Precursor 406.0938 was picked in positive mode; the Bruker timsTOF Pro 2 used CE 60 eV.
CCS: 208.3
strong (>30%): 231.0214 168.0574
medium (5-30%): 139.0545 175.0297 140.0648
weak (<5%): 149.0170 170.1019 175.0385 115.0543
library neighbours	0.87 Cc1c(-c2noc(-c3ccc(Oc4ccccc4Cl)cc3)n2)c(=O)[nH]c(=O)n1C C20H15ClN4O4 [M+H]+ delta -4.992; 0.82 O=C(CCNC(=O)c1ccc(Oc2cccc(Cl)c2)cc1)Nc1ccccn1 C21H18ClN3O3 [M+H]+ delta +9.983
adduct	[M+Na]+
formula	C20H18ClN3O3
precursor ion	C20H18ClN3NaO3+
fragments	231.0214 C13H8ClO2+, 139.0545 C11H7+
smiles	O=C(c1ccc(Oc2cccc(Cl)c2)cc1)N1CCCCC1c1ncon1
name	1-[4-(3-chlorophenoxy)benzoyl]-2-(1,2,4-oxadiazol-3-yl)piperidine
